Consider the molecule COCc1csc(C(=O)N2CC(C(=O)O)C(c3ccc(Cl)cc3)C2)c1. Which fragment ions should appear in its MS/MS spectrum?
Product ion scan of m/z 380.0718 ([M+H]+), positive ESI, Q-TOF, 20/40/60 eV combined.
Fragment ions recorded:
tall [>30%]: 125.006 [C6H5OS+] / 155.016 [C7H7O2S+]
medium [5-30%]: 97.011 [C5H5S+] / 380.072 [C18H19ClNO4S+]
short [<5%]: 84.081 / 208.053 [C11H11ClNO+] / 330.036 [C17H13ClNO2S+]
